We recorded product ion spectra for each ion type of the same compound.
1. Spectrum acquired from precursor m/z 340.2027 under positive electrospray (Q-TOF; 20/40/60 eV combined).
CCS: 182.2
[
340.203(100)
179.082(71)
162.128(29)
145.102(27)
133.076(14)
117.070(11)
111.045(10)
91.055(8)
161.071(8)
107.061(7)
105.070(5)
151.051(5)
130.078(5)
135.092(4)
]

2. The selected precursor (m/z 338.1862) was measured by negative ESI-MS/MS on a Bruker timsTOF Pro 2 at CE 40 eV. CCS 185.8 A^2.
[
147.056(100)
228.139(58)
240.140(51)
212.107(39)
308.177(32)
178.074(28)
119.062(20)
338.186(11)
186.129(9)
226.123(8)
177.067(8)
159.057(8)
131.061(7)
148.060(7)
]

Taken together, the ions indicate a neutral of 339.1954 from 340.2027 as [M+H]+; 339.1935 from 338.1862 as [M-H]-.
Which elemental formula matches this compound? C20H25N3O2
Major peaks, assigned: from the [M-H]- precursor, 308.177 C19H22N3O-, 240.140 C16H18NO-, 228.139 C15H18NO-, 212.107 C14H14NO-, 147.056 C8H7N2O-
Annotation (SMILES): CC1(C)CN(C(=O)C2CCCOC2c2ncc[nH]2)Cc2ccccc21
